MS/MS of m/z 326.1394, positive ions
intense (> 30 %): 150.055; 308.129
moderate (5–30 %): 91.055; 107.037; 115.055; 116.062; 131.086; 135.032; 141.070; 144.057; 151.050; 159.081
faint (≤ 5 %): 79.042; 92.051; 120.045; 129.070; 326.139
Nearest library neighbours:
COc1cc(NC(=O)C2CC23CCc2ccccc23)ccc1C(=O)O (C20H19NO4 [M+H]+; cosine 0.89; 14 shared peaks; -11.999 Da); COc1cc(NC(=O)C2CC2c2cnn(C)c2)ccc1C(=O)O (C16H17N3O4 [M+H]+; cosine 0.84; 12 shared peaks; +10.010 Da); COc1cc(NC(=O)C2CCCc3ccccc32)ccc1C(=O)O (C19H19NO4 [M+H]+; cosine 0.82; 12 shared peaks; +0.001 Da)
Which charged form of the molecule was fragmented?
[M+H]+
Composition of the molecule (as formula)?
C19H19NO4
Peak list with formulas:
308.129 C19H18NO3+, 150.055 C8H8NO2+, 144.057 C10H8O+, 141.070 C11H9+, 131.086 C10H11+
Any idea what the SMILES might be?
c1(C)cccc(C2CC2C(=O)Nc2ccc(C(=O)O)c(OC)c2)c1
Name:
rac-2-methoxy-4-[(1R,2R)-2-(3-methylphenyl)cyclopropaneamido]benzoic acid
Which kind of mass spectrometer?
Bruker timsTOF Pro 2
CE:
stepped 20/40/60 eV
Collision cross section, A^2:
190.3
